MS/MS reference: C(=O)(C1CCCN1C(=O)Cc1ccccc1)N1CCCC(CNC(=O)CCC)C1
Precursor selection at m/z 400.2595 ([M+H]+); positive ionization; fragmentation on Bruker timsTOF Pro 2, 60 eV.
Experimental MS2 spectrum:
high (above 30% of base peak): m/z 70.0655	91.0545
mid (5-30%): m/z 98.0967	115.1233	185.1655
low (below 5%): m/z 216.1025
